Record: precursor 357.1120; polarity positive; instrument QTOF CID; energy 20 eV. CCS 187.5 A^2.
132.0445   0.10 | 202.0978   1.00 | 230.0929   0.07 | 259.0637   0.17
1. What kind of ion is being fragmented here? [M+H]+
2. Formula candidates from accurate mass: C13H14F2N6O4 (+0.7 ppm), C18H17ClN4O2 (+2.0 ppm), C15H20F4O3S (-6.2 ppm); 110 CHNOPSFCl formulas within 10 ppm
3. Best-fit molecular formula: C18H17ClN4O2
4. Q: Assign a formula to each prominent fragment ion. 259.0637 C14H12ClN2O+, 202.0978 C11H12N3O+, 132.0445 C8H6NO+
5. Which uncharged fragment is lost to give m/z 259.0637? C4H6N2O
6. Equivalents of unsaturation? 12
7. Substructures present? amide; aniline nitrogen; benzene ring; aryl chloride
8. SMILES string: CCc1nnc(CNc2ccccc2C(=O)Nc2ccc(Cl)cc2)o1
